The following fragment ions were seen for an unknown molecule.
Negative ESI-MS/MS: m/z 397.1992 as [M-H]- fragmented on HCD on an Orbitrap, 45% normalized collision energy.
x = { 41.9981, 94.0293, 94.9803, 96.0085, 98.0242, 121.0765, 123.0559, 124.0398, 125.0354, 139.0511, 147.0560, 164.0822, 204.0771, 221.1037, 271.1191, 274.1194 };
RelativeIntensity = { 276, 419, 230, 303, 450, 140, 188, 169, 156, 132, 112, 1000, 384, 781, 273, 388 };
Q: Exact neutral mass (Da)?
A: 398.2066
Q: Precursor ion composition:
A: C20H25N6O3-
Q: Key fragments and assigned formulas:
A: 221.1037 C10H13N4O2-, 164.0822 C8H10N3O-, 98.0242 C4H4NO2-
Q: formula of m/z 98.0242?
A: C4H4NO2-
Q: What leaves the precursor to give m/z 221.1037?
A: C10H12N2O
Q: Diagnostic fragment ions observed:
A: 41.9981 = cyanate
Q: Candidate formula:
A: C20H26N6O3
Q: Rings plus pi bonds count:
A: 11
Q: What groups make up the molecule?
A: amide, lactam, pyridine, morpholine, imidazole
Q: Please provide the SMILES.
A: CN1C(=O)CC(C(=O)NCc2cccnc2N2CCOCC2)C1c1nccn1C
